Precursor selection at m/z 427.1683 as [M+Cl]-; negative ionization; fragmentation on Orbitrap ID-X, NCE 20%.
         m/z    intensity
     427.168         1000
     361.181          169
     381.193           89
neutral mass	392.1999
candidate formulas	C18H28N6O2S (-1.4 ppm), C22H29FO5 (-2.6 ppm), C15H29FN6O3S (-4.3 ppm); 42 CHNOPSFCl formulas within 5 ppm
formula	C22H29FO5
precursor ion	C22H29ClFO5-
fragments	361.181 C21H26FO4-
smiles	CC1CC2C3CCC4=CC(=O)C=CC4(C)C3(F)C(O)CC2(C)C1(O)C(=O)CO
